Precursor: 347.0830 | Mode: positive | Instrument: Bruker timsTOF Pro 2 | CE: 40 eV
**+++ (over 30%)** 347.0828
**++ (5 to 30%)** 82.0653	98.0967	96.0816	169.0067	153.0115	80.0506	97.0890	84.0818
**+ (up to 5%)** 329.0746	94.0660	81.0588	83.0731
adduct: [M+H]+
formula: C14H19ClN2O4S
groups: carboxylic acid, tertiary amine, sulfonamide, benzene ring, pyrrolidine, aryl chloride
smiles: Cc1c(Cl)cc(C(=O)O)cc1S(=O)(=O)NCC1CCN(C)C1
